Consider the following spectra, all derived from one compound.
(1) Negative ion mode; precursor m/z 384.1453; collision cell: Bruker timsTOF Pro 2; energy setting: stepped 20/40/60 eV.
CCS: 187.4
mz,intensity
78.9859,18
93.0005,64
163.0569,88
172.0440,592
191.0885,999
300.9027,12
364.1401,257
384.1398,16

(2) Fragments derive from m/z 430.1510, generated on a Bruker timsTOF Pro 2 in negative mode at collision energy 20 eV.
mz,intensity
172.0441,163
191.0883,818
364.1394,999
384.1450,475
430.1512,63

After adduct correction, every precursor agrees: 385.1526 from 384.1453 as [M-H]-; 385.1528 from 430.1510 as [M+HCOO]-.
Formula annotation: C19H25F2NO3S. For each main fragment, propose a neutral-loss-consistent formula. from the [M-H]- precursor, 364.1401 C19H23FNO3S-; 172.0440 C7H10NO2S-; 93.0005 C2H5O2S-. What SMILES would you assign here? Fc1ccc(C2(NC(=O)CC3CCCS(=O)(=O)C3)CCCCC2)c(F)c1.
